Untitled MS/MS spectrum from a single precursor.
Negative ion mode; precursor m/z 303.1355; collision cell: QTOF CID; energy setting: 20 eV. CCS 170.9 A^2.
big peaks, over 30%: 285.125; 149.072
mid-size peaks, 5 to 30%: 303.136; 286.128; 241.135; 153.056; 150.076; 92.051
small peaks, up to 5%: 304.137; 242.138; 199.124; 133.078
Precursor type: [M-H]-
Formula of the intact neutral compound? C16H20N2O4
Library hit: 1-({[2-(methylcarbamoyl)phenyl]carbamoyl}methyl)cyclopentane-1-carboxylic acid
Annotated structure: O=C(NC)c1ccccc1NC(=O)CC1(C(=O)O)CCCC1
